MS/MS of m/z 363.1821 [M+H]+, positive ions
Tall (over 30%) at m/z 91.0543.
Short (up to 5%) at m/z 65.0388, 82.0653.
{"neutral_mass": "362.1743", "formula": "C21H22N4O2", "rdbe": "13", "smiles": "O=C(NC1CCN(Cc2ccccc2)CC1)c1cc(-c2cccnc2)on1", "name": "N-(1-benzylpiperidin-4-yl)-5-(pyridin-3-yl)-1,2-oxazole-3-carboxamide", "instrument": "Bruker timsTOF Pro 2", "collision_energy": "60 eV", "ccs": "193.5"}
